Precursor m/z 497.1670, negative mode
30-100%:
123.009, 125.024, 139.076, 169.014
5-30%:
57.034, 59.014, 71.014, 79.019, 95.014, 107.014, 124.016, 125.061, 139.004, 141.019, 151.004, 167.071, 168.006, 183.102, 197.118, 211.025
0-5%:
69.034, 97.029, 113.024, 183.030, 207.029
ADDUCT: [M-H]-
CANDIDATE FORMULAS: C18H27N8O7P (+0.5 ppm), C23H30O12 (+1.1 ppm), C32H28ClFO2 (-3.8 ppm), C12H23F5N10O6 (+4.1 ppm); 197 CHNOPSFCl formulas within 5 ppm
FORMULA: C23H30O12
PRECURSOR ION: C23H29O12-
DIAGNOSTIC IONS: 169.014 = gallate; 59.014 = acetate or sugar cross-ring ion
CLASS: Saccharolipids
NP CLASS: Shikimates and Phenylpropanoids / Phenolic acids (C6-C1) / Gallotannins
SMILES: OC1C(O)C(COC(=O)C2=CCC(C(C)(C)O)CC2)OC(Oc2c(O)cc(C(=O)O)cc2O)C1O
MAIN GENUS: Eucalyptus
INSTRUMENT: Orbitrap ID-X
COLLISION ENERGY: NCE 60
